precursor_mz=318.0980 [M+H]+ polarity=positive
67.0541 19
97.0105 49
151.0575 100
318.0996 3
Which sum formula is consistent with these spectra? C17H19NOS2. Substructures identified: amide, thioether, benzene ring, thiophene. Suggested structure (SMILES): CSc1ccccc1NC(=O)C1(c2cccs2)CCCC1. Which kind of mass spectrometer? Orbitrap ID-X. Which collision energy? stepped or merged NCE 15/20/60.
